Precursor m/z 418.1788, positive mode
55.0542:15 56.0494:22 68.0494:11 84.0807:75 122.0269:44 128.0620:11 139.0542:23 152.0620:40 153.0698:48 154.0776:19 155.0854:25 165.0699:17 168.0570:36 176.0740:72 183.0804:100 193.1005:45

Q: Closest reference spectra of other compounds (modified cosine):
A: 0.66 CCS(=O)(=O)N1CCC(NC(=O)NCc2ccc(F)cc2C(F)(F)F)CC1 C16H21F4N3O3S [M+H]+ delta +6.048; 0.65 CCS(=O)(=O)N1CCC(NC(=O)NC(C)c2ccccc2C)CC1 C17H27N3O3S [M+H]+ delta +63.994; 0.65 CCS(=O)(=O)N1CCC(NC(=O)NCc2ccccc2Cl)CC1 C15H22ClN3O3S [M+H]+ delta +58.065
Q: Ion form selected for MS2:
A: [M+H]+
Q: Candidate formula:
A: C21H27N3O4S
Q: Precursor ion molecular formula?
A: C21H28N3O4S+
Q: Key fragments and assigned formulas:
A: 183.0804 C13H11O+; 176.0740 C7H14NO2S+; 84.0807 C5H10N+
Q: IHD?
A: 10
Q: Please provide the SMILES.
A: CCS(=O)(=O)N1CCC(NC(=O)NCc2cccc(Oc3ccccc3)c2)CC1
Q: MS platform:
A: Orbitrap ID-X, MSn scans merged into one pseudo-MS2
Q: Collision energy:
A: merged NCE 15/20/40/60
